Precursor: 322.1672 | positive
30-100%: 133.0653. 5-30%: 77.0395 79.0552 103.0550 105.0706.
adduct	[M+H]+
formula	C18H19N5O
fragments	133.0653 C9H9O+, 105.0706 C8H9+, 103.0550 C8H7+, 79.0552 C6H7+, 77.0395 C6H5+
diagnostic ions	77.0395 = phenyl
rdbe	12
smiles	CCc1ccc(C(=O)N2CCN(c3cnc(C#N)cn3)CC2)cc1
name	5-[4-(4-ethylbenzoyl)piperazin-1-yl]pyrazine-2-carbonitrile
instrument	Bruker timsTOF Pro 2
collision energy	stepped 20/40/60 eV
ccs	187.7
